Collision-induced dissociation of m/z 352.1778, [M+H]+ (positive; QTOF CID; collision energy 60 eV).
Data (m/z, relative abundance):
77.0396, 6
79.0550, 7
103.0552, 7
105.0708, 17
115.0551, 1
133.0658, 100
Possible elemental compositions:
C19H21N5O2 (+2.8 ppm), C11H25N7O4S (+4.7 ppm), C16H25N5O2S (-6.8 ppm), C17H20F3N5 (+9.8 ppm); 38 CHNOPSFCl formulas within 10 ppm
Composition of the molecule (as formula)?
C19H21N5O2
Signature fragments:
77.0396 = phenyl
Suggested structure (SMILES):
COC1CC(c2nnc3cnccn23)N(Cc2ccc3c(c2)CCO3)C1
